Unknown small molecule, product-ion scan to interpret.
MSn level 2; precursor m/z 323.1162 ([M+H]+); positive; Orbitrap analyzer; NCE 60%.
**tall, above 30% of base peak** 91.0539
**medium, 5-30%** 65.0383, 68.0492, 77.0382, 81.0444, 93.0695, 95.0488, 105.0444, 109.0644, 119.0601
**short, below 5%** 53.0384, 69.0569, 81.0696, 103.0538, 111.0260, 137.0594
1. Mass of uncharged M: 322.1100
2. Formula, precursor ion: C14H19N4O3S+
3. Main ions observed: 109.0644 C7H9O+, 105.0444 C6H5N2+, 103.0538 C8H7+, 93.0695 C7H9+, 91.0539 C7H7+, 81.0444 C4H5N2+, 77.0382 C6H5+, 68.0492 C4H6N+
4. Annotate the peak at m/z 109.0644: C7H9O+
5. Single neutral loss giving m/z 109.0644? C7H10N4O2S
6. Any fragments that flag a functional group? 77.0382 = phenyl
7. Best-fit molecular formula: C14H18N4O3S
8. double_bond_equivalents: 8
9. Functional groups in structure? methoxy, sulfonamide, benzene ring, pyrrolidine
10. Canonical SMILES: C1C(n2ccnn2)CCN1S(=O)(=O)c1cc(C)ccc1OC
